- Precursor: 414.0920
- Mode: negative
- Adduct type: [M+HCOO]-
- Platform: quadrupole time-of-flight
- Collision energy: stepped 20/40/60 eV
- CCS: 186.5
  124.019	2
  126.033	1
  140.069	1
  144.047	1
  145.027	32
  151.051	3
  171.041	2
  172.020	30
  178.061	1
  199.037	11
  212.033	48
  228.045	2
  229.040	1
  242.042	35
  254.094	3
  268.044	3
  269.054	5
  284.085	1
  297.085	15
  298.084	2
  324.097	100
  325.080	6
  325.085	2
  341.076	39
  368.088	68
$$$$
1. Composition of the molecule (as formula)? C16H14F3N3O4
2. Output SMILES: O=C1CN(C(=O)c2cc(-c3ccccc3C(F)(F)F)on2)CC(CO)N1
